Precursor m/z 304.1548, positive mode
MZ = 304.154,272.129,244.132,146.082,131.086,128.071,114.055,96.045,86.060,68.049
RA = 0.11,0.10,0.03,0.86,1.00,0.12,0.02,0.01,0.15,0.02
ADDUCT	[M+H]+
CANDIDATE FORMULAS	C8H23FN5O4P (+1.2 ppm), C17H21NO4 (+1.5 ppm), C18H17N5 (-2.9 ppm), C17H22ClN3 (-8.9 ppm); 23 CHNOPSFCl formulas within 10 ppm
FORMULA	C17H21NO4
NEUTRAL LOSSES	CH4O (methanol) to 272.129
RDBE	8
SMILES	COC(=O)C1(NC(=O)C2CCCc3ccccc32)CC(O)C1
INSTRUMENT	Bruker timsTOF Pro 2
COLLISION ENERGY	20 eV
CCS	168.4
